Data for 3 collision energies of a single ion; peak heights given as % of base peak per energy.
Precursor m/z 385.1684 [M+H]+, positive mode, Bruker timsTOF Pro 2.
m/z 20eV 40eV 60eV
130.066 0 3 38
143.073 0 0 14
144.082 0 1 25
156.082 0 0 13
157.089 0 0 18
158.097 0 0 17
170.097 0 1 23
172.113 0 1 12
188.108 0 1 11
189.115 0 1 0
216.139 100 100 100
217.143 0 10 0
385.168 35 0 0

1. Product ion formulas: 216.139 C14H18NO+, 188.108 C12H14NO+, 172.113 C12H14N+, 170.097 C12H12N+, 158.097 C11H12N+, 157.089 C11H11N+, 156.082 C11H10N+, 144.082 C10H10N+
2. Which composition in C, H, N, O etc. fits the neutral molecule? C22H25ClN2O2
3. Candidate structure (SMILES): CC(C(=O)NCc1ccccc1Cl)N1CC2(CCOCC2)c2ccccc21
